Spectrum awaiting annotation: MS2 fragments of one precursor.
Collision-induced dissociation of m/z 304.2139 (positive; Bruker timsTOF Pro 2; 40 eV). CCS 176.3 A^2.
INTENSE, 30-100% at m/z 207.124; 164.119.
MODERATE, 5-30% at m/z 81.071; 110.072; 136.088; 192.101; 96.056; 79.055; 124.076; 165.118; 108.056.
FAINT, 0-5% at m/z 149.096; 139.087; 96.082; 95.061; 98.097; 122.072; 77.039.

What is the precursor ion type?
[M+H]+
Based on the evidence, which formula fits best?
C16H25N5O
Any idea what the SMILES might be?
CC1=CCCN(C(=O)NC2CCCN(c3ccnn3C)C2)C1
